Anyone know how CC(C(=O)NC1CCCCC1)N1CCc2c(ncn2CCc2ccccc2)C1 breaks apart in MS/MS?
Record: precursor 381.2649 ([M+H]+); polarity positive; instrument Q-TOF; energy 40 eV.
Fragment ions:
95.061,5 "C5H7N2+"
98.097,2 "C6H12N+"
101.071,2 "C4H9N2O+"
105.070,38 "C8H9+"
112.113,42 "C7H14N+"
183.150,12 "C10H19N2O+"
199.124,100 "C13H15N2+"
211.123,4 "C14H15N2+"
213.139,2 "C14H17N2+"
254.166,12 "C16H20N3+"
Collision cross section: 196.3
